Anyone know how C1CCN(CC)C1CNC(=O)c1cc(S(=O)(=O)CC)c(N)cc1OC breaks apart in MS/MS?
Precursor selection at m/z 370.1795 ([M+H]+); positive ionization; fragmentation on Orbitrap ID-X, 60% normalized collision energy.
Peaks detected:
Major [30-100%]: m/z 242.0481 [C10H12NO4S+]; 196.0064 [C8H6NO3S+]
Moderate [5-30%]: m/z 214.0170 [C8H8NO4S+]; 168.0116 [C7H6NO2S+]; 149.0472 [C8H7NO2+]; 112.1121 [C7H14N+]; 84.0808 [C5H10N+]
Minor [0-5%]: m/z 177.9960 [C8H4NO2S+]; 147.0316 [C8H5NO2+]; 140.0166 [C6H6NOS+]; 98.0965 [C6H12N+]; 58.0652 [C3H8N+]
